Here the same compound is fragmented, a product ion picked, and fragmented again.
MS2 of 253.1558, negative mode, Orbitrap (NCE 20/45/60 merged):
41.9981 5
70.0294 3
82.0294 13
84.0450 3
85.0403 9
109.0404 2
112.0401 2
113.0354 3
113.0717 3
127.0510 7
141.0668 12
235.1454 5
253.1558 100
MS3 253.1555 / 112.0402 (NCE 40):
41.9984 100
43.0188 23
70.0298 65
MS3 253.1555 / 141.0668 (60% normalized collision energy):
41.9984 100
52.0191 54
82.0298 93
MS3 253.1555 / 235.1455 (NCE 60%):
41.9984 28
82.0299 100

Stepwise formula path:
C13H21N2O3-, minus C8H15NO gives C5H6NO2-
C13H21N2O3-, minus C7H12O gives C6H9N2O2-
C13H21N2O3-, minus H2O gives C13H19N2O2-
Which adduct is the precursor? [M-H]-. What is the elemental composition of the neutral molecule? C13H22N2O3. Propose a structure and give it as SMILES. CC1CCCC(O)(CNC(=O)C2CCC(=O)N2)C1.
